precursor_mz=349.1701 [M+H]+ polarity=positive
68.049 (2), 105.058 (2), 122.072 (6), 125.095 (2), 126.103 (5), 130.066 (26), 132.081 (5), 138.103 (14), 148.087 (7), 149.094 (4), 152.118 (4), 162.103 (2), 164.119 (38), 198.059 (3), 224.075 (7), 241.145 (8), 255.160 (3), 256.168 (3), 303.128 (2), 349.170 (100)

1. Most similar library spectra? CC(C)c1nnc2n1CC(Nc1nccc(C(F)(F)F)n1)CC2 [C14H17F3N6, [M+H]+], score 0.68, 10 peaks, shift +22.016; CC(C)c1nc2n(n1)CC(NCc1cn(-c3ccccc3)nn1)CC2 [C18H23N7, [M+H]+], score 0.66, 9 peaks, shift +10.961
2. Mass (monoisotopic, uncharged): 348.1620
3. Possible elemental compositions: C17H24N4O2S (+2.4 ppm), C19H22F2N2O2 (-6.1 ppm), C11H24ClF3N6O (-6.9 ppm), C16H29Cl2F3 (+8.6 ppm), C14H20N8O3 (-8.7 ppm); 55 CHNOPSFCl formulas within 10 ppm
4. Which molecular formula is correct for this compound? C17H24N4O2S
5. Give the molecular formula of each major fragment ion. 241.145 C14H17N4+, 224.075 C11H14NO2S+, 164.119 C9H14N3+, 148.087 C8H10N3+, 138.103 C7H12N3+, 130.066 C9H8N+, 126.103 C6H12N3+, 122.072 C6H8N3+
6. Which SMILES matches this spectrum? CCS(=O)(=O)c1ccc(NC2CCc3nc(C(C)C)nn3C2)cc1
7. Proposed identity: N-[4-(ethanesulfonyl)phenyl]-2-(propan-2-yl)-5H,6H,7H,8H-[1,2,4]triazolo[1,5-a]pyridin-6-amine
8. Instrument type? Bruker timsTOF Pro 2
9. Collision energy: 20/40/60 eV combined
10. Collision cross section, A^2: 180.2
